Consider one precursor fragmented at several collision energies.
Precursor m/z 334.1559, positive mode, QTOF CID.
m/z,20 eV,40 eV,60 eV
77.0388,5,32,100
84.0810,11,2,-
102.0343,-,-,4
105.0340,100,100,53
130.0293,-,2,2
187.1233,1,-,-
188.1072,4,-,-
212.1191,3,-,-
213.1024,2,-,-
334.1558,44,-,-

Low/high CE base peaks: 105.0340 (C7H5O+) / 77.0388 (C6H5+).
- Identify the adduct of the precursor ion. [M+H]+
- MS2 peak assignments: 105.0340 C7H5O+, 84.0810 C5H10N+, 77.0388 C6H5+
- What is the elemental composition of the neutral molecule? C20H19N3O2
- Putative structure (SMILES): N#Cc1cccc(C(=O)NC2CCCN(C(=O)c3ccccc3)C2)c1
- Molecule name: N-(1-benzoylpiperidin-3-yl)-3-cyanobenzamide
